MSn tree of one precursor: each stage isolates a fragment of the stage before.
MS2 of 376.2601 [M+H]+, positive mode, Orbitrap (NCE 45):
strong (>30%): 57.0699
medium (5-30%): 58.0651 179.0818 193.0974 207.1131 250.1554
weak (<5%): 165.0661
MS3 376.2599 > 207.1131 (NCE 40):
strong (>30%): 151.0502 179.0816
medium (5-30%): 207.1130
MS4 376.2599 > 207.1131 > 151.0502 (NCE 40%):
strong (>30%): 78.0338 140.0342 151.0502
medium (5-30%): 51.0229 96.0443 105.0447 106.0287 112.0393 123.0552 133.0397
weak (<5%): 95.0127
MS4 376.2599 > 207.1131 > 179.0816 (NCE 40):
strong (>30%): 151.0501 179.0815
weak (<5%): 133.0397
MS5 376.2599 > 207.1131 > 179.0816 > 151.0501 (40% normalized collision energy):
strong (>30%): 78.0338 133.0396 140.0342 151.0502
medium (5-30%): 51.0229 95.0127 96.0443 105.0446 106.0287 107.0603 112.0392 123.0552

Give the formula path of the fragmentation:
C21H34N3O3+ -(C10H19NO)-> C11H15N2O2+ -(C4H8)-> C7H7N2O2+
C21H34N3O3+ -(C10H19NO)-> C11H15N2O2+ -(C2H4)-> C9H11N2O2+ -(C2H4)-> C7H7N2O2+
1. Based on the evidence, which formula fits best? C21H33N3O3
2. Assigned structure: CCOC(=O)c1ccc(N2CCCN(C(=O)C(C)C(CC)CC)CC2)nc1
3. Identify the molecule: ethyl 6-[4-(3-ethyl-2-methylpentanoyl)-1,4-diazepan-1-yl]pyridine-3-carboxylate
